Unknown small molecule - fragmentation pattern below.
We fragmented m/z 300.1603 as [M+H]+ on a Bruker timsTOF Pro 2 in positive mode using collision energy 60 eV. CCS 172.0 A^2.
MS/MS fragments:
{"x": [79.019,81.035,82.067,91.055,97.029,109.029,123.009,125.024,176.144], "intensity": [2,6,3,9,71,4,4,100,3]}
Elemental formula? C18H21NO3
Can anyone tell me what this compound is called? 2-[(4-benzylpiperidin-1-yl)methyl]furan-3-carboxylic acid
Write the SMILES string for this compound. O=C(O)c1ccoc1CN1CCC(Cc2ccccc2)CC1
